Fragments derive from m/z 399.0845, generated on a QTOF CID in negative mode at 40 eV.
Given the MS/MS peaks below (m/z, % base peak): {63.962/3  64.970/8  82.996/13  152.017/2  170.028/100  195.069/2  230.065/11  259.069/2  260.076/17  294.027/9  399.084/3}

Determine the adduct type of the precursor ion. [M-H]-. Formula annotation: C20H20N2O3S2. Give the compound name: 5-(benzylsulfamoyl)-2-methyl-N-[(thiophen-2-yl)methyl]benzamide. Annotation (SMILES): O=S(=O)(NCc1ccccc1)c1ccc(C)c(C(=O)NCc2cccs2)c1.
